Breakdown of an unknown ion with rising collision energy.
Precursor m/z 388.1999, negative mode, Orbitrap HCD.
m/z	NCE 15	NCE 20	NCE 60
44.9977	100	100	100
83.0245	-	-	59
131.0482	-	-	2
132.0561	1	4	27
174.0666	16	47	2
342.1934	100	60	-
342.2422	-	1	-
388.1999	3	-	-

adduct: [M+HCOO]-
fragments: 342.1934 C18H24N5O2-, 174.0666 C9H8N3O-, 132.0561 C7H6N3-, 83.0245 C3H3N2O-
formula: C18H25N5O2
smiles: Cc1nc(-c2cccc(NC(=O)NCCC3CCN(C)CC3)c2)no1
